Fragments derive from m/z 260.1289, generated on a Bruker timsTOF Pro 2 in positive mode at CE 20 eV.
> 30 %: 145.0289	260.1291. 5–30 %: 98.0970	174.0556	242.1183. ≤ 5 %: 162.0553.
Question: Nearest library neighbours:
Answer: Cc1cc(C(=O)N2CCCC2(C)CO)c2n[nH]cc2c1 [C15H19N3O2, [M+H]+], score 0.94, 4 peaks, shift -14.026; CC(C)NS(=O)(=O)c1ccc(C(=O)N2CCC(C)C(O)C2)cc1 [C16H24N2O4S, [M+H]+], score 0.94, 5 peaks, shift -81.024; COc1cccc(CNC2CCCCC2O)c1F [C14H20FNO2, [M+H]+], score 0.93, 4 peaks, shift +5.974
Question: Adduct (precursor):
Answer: [M+H]+
Question: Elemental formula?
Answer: C15H17NO3
Question: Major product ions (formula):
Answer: 242.1183 C15H16NO2+; 174.0556 C10H8NO2+; 145.0289 C9H5O2+; 98.0970 C6H12N+
Question: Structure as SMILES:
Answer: CC1(CO)CCCN1C(=O)c1coc2ccccc12
